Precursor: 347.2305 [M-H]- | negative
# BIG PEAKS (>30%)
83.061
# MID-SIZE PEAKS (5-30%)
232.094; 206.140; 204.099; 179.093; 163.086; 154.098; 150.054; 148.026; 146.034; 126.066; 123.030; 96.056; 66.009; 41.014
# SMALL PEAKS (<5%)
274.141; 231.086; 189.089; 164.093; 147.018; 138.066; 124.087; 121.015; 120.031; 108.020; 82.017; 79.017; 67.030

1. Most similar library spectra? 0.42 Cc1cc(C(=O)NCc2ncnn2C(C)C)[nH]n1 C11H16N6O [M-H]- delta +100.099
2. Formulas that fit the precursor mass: C21H30F2N2 (+0.2 ppm), C16H28N8O (-2.4 ppm), C18H37ClN2S (+3.4 ppm); 7 CHNOPSFCl formulas within 5 ppm
3. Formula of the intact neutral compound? C16H28N8O
4. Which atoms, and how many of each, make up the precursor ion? C16H27N8O-
5. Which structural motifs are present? amide; nitrile
6. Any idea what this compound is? 2-[[4,6-bis(isopropylamino)-1,3,5-triazin-2-yl](cyano)amino]-N,N-diethylacetamide
7. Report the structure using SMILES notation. CCN(CC)C(=O)CN(C#N)c1nc(NC(C)C)nc(NC(C)C)n1
8. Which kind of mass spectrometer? Orbitrap ID-X
9. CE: NCE 60
